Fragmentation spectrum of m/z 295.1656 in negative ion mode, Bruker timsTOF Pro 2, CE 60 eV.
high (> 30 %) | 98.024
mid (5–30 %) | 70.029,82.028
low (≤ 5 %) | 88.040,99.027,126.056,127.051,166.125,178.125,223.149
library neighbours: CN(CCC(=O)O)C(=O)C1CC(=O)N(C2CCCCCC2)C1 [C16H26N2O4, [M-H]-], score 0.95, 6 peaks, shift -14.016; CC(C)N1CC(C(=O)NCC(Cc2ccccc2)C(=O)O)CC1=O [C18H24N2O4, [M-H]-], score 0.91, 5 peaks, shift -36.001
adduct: [M-H]-
formula: C15H24N2O4
rdbe: 5
smiles: O=C(O)CCNC(=O)C1CC(=O)N(C2CCCCCC2)C1
